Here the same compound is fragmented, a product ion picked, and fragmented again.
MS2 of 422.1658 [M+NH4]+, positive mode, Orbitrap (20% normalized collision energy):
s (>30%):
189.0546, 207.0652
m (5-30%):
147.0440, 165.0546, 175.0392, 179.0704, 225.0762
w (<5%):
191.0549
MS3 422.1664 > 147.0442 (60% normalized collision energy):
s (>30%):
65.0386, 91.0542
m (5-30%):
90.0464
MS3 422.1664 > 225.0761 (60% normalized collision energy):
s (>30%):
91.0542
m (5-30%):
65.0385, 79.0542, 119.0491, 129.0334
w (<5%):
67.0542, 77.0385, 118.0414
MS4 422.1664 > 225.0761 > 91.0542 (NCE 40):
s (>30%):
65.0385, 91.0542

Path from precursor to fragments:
C17H28NO11+ -(C8H21NO9)-> C9H7O2+
C17H28NO11+ -(C6H15NO6)-> C11H13O5+ -(C4H6O5)-> C7H7+
Which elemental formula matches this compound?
C17H24O11
What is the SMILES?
COC(=O)C1=COC(OC2OC(CO)C(O)C(O)C2O)C2C(CO)=CCC12O
Best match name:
Theviridoside
Reported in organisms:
Thevetia peruviana, Recordia reitzii, Lantana camara and 2 more
